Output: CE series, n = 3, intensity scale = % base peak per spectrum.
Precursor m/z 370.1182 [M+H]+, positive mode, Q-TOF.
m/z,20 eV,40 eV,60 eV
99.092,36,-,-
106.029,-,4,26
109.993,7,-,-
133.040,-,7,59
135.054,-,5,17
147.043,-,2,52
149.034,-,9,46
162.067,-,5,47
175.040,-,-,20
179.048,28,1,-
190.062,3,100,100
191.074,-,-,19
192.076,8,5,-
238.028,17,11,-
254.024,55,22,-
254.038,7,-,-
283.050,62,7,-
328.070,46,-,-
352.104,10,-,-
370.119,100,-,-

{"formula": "C14H19N5O5S", "smiles": "CC(C)NC(=O)CNS(=O)(=O)c1cnc2c(c1)c(=O)n(C)c(=O)n2C"}
